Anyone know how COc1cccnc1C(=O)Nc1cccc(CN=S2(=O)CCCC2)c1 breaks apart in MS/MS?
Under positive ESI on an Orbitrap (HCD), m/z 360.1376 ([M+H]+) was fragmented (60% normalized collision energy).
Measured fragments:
78.0335   12% "C5H4N+"; 96.0440   6% "C5H6NO+"; 108.0440   13% "C6H6NO+"; 181.0757   6% "C12H9N2+"; 183.0677   7%; 184.0754   100%; 198.0784   12% "C12H10N2O+"; 209.0709   7% "C13H9N2O+"; 211.0501   8% "C12H7N2O2+"; 225.0659   20% "C13H9N2O2+"; 226.0737   13% "C13H10N2O2+"; 241.0972   12% "C14H13N2O2+"
